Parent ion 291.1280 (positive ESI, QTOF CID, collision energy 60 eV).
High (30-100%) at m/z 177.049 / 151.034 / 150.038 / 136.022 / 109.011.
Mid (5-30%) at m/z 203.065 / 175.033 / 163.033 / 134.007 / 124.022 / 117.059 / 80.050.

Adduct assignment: [M+H]+
Determine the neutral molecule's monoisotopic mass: 290.1201
Elemental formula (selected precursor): C14H19N4OS+
What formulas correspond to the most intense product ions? 177.049 C9H9N2S+; 151.034 C7H7N2S+; 136.022 C7H6NS+
What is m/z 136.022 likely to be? C7H6NS+
Neutral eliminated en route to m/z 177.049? C5H10N2O
Write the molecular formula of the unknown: C14H18N4OS
How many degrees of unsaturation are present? 8
Functional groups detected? amide, tertiary amine, aniline nitrogen, benzene ring, piperazine, thiazole
Please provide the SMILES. CNC(=O)CN1CCN(c2nc3ccccc3s2)CC1
